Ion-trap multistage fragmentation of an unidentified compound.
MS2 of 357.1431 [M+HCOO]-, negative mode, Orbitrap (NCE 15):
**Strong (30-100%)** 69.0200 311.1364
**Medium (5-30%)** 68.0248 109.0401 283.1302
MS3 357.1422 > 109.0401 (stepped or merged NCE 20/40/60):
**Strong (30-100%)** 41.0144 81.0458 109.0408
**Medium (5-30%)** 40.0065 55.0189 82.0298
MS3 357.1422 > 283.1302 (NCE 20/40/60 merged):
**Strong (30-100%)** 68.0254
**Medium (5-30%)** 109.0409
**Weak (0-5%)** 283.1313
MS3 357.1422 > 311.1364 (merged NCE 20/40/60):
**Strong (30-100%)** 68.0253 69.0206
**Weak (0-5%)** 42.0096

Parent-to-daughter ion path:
C15H17N8O3- -(CH2O2)-> C14H15N8O-
Question: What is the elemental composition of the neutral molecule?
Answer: C14H16N8O
Question: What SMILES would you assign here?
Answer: O=C(CCCn1cnnn1)Nc1ccc(Cn2cncn2)cc1
